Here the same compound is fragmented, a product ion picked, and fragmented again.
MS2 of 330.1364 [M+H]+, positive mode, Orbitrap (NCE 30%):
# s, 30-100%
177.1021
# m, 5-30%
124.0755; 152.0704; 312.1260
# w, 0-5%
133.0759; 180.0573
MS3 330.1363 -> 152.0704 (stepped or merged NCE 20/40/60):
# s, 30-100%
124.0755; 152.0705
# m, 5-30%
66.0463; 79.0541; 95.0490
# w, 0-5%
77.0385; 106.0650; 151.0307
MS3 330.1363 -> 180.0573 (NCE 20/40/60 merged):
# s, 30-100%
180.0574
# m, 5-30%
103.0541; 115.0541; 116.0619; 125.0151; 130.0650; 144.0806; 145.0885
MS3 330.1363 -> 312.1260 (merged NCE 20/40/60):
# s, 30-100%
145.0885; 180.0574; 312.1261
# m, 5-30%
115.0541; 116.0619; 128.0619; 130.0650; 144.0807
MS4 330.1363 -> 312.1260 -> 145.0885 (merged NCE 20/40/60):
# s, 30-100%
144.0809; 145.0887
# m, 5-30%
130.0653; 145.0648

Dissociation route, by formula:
C18H21ClN3O+ -(C8H10N2O)-> C10H11ClN+
C18H21ClN3O+ -(H2O)-> C18H19ClN3+ -(C8H8ClN2)-> C10H11N+
{"formula": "C18H20ClN3O", "smiles": "CCc1ccnc(C(=O)N2CCNC(c3ccc(Cl)cc3)C2)c1"}
